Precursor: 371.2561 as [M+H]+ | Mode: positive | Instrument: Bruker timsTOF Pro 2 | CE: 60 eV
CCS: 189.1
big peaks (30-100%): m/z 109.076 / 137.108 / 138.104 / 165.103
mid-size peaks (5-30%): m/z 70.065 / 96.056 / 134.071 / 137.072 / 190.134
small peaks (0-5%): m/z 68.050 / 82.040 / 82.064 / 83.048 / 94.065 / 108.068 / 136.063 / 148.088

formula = C20H30N6O
groups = amide, pyrrolidine, pyrazole
smiles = CCn1nc(C)c(CC(=O)N2CCCC2c2nnc3n2CCCCC3)c1C
